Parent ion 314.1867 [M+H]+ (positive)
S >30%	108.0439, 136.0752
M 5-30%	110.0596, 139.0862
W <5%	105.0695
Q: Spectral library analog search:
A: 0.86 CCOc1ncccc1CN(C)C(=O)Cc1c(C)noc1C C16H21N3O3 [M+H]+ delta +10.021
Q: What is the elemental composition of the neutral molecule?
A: C18H23N3O2
Q: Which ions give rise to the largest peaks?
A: 139.0862 C7H11N2O+; 136.0752 C8H10NO+; 110.0596 C6H8NO+; 108.0439 C6H6NO+
Q: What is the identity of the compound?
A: 3-[(2-ETHOXYPYRIDIN-3-YL)METHYL]-3-METHYL-1-(2-PHENYLETHYL)UREA
Q: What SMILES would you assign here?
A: CCOc1ncccc1CN(C)C(=O)NCCc1ccccc1
Q: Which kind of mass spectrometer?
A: Orbitrap ID-X
Q: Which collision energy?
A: NCE 30%
